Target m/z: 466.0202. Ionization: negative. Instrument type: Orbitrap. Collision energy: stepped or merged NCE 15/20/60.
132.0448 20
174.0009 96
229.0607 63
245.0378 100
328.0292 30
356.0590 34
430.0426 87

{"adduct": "[M+Cl]-", "candidate_formulas": "C20H15ClFN3O3S (+0.3 ppm), C20H13Cl2F2N5 (-1.9 ppm), C11H19F5N3O3PS2 (-4.1 ppm); 152 CHNOPSFCl formulas within 5 ppm", "formula": "C20H15ClFN3O3S", "groups": "amide; thioether; benzene ring; furan; pyrimidine; aryl fluoride; aryl chloride", "smiles": "CCn1c(SCC(=O)Nc2ccc(F)c(Cl)c2)nc2c(oc3ccccc32)c1=O"}
